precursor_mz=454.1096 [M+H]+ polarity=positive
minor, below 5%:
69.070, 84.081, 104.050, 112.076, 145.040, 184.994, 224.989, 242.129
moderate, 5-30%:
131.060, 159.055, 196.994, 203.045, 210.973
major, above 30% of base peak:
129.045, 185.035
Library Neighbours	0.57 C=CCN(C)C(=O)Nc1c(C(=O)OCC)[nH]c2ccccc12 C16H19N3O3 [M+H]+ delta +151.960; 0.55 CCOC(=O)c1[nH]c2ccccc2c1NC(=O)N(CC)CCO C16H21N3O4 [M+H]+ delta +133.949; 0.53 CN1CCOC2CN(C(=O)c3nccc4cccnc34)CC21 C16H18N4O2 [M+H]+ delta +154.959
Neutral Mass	453.1026
Candidate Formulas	C24H17F2NO6 (-0.2 ppm), C22H20ClN5O2S (-0.7 ppm), C18H19N3O11 (+0.8 ppm), C15H23Cl2FN7O2P (+2.5 ppm), C21H17FN5O4P (+4.6 ppm); 147 CHNOPSFCl formulas within 5 ppm
Formula	C22H20ClN5O2S
Precursor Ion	C22H21ClN5O2S+
Fragments	210.973 C8H4ClN2OS+; 196.994 C8H6ClN2S+; 185.035 C10H5N2O2+; 184.994 C7H6ClN2S+; 159.055 C9H7N2O+; 131.060 C8H7N2+; 129.045 C8H5N2+; 84.081 C5H10N+
Groups	amide, benzene ring, piperidine, pyrazole, thiazole, aryl chloride
Smiles	O=C(Cn1nc(C(=O)N2CCCCC2)c2ccccc21)Nc1nc2ccc(Cl)cc2s1
Name	N~1~-(6-CHLORO-1,3-BENZOTHIAZOL-2-YL)-2-[3-(PIPERIDINOCARBONYL)-1H-INDAZOL-1-YL]ACETAMIDE
Instrument	Orbitrap ID-X
Collision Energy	NCE 60
